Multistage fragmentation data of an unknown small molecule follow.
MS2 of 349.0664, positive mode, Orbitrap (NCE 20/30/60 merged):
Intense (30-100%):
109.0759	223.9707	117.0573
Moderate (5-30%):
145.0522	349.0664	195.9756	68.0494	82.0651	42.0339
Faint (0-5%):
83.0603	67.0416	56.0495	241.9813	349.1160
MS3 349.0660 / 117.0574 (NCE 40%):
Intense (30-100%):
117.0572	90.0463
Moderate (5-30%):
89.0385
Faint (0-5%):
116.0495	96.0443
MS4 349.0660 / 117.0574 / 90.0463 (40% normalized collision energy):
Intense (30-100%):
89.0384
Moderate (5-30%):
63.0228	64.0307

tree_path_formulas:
C15H18BrN4O+, minus C7H11BrN3O gives C8H7N+, minus CHN gives C7H6+
{"adduct": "[M+H]+", "formula": "C15H17BrN4O", "smiles": "Cn1cc(CCNC(=O)c2cc(Br)cnc2C2CC2)cn1"}
